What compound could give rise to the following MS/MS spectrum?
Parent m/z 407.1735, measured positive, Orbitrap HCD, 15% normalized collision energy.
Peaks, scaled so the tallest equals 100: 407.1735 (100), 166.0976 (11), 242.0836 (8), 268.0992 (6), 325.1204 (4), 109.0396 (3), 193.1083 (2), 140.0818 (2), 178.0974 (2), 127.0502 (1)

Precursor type [M+H]+; M(neutral) = 407.1735 - 1.0073 = 406.1662 Da.
Formula: C20H19FN8O, -0.9 ppm, RDBE 15 (one of 68 candidates at 5 ppm).
Key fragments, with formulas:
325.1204 C16H14FN6O+, loss of C4H6N2
268.0992 C14H11FN5+, loss of C6H9N3O
242.0836 C12H9FN5+, loss of C8H11N3O
166.0976 C8H12N3O+, loss of C12H8FN5
109.0396 C5H5N2O+, loss of C15H15FN6
Conclusion: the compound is CN(C(=O)c1ccn(C)n1)C1CN(c2ccc3nnc(-c4cccc(F)c4)n3n2)C1, formula C20H19FN8O.
